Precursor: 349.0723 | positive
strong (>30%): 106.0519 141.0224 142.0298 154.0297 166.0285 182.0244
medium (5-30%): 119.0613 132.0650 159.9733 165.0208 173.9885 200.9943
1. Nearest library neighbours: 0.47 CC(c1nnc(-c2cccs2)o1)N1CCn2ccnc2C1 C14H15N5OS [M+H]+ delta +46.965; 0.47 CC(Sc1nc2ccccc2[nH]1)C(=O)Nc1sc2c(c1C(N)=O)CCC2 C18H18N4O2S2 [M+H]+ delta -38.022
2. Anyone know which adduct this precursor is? [M+H]+
3. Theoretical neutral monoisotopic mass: 348.0644
4. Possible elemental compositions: C14H18Cl2N2O4 (+1.9 ppm), C13H18ClN2O5P (+2.4 ppm), C13H12F4N4OS (-5.1 ppm), C8H16ClF2N6O3P (-8.0 ppm), C16H6F2N8 (-9.6 ppm); 122 CHNOPSFCl formulas within 10 ppm
5. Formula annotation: C14H18Cl2N2O4
6. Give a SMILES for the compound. CCOCC(=O)Nc1cc(Cl)c(NC(=O)COCC)c(Cl)c1
7. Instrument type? Bruker timsTOF Pro 2
8. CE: 60 eV
9. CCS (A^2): 184.5
